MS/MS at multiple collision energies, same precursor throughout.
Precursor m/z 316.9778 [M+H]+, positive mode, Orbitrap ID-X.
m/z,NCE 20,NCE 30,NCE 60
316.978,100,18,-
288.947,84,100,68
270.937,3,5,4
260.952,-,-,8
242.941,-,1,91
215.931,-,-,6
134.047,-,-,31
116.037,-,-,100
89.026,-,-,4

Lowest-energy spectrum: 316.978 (C10H10IN2O2+) on top. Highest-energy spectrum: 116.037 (C7H4N2+) on top.
FRAGMENTS	288.947 C8H6IN2O2+, 242.941 C7H4IN2+, 134.047 C7H6N2O+, 116.037 C7H4N2+
FORMULA	C10H9IN2O2
SMILES	CCOC(=O)c1cccn2c(I)cnc12
